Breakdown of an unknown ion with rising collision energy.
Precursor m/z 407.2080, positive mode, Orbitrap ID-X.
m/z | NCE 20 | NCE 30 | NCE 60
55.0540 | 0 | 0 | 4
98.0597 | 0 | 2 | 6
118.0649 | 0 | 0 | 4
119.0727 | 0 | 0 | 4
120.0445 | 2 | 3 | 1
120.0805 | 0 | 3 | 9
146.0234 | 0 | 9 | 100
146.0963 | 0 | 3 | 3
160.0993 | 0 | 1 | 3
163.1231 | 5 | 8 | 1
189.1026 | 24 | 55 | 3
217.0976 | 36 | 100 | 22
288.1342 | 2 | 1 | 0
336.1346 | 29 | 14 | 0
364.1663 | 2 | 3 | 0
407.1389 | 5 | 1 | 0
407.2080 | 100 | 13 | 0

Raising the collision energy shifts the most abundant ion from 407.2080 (C23H27N4O3+) to 146.0234 (C8H4NO2+).
By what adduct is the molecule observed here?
[M+H]+
Which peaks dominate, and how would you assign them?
336.1346 C19H18N3O3+, 217.0976 C12H13N2O2+, 189.1026 C11H13N2O+, 146.0234 C8H4NO2+
Top-ranked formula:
C23H26N4O3
Please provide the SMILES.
O=C(Nc1ccc(C(=O)N2CCCC2)cc1)C(=O)N1CCN(c2ccccc2)CC1
